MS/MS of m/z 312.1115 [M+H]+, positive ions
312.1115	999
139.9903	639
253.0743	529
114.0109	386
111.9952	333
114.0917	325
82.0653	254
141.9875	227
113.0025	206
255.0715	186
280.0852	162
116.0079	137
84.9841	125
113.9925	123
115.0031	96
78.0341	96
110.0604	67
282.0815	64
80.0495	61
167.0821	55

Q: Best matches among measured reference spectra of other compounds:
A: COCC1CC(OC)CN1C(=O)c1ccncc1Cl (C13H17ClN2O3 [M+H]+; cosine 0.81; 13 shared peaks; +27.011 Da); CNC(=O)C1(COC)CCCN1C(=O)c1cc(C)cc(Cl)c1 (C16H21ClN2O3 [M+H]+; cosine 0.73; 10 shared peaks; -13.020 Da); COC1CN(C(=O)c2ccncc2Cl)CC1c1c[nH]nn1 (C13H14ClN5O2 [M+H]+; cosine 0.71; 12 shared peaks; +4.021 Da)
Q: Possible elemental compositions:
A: C14H18ClN3O3 (+1.8 ppm), C20H13N3O (-5.3 ppm), C12H22FNO3S2 (+5.5 ppm); 40 CHNOPSFCl formulas within 10 ppm
Q: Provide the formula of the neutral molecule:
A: C14H18ClN3O3
Q: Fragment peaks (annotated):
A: 253.0743 C12H14ClN2O2+; 139.9903 C6H3ClNO+; 114.0917 C6H12NO+; 114.0109 C5H5ClN+; 111.9952 C5H3ClN+
Q: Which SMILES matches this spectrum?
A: CNC(=O)C1(COC)CCCN1C(=O)c1ccncc1Cl
Q: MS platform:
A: Bruker timsTOF Pro 2
Q: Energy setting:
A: stepped 20/40/60 eV
Q: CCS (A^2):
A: 173.3
